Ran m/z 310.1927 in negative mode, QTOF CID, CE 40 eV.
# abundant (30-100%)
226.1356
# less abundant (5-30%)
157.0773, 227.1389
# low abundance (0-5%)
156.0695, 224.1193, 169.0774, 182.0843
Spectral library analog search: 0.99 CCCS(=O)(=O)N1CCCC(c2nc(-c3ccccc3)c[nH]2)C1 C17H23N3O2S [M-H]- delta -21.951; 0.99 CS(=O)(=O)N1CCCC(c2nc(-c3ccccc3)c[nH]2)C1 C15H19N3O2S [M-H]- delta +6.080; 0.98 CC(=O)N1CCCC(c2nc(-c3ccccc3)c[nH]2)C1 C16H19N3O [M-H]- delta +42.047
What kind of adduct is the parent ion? [M-H]-
State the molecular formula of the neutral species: C19H25N3O
Functional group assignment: amide; benzene ring; piperidine; imidazole
In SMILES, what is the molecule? C(=O)(CC(C)C)N1CCCC(c2nc(-c3ccccc3)c[nH]2)C1
